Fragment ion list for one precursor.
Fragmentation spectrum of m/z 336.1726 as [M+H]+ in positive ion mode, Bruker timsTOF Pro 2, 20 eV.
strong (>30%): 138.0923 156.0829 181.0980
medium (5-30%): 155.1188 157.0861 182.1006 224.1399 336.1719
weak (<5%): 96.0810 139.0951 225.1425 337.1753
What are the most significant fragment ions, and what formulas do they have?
224.1399 C11H18N3O2+, 156.0829 C8H11FNO+, 155.1188 C8H15N2O+
Propose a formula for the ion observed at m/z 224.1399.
C11H18N3O2+
What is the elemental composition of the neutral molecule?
C17H22FN3O3
Present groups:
urea; benzene ring; aryl fluoride
Inferred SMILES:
Cc1noc(C)c1CC(C)NC(=O)NCCOc1cccc(F)c1
